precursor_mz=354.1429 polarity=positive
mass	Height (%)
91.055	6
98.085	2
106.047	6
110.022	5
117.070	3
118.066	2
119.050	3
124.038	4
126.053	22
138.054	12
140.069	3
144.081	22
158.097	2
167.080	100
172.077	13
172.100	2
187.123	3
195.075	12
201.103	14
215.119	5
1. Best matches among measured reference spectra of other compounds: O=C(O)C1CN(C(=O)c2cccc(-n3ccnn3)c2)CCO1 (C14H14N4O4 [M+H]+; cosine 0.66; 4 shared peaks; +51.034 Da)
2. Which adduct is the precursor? [M+H]+
3. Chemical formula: C17H18F3N3O2
4. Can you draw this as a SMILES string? Cc1ccc(-c2cc(CN3CCN(CC(F)(F)F)C(=O)C3)on2)cc1
5. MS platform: Bruker timsTOF Pro 2
6. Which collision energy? 40 eV
7. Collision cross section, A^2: 189.5
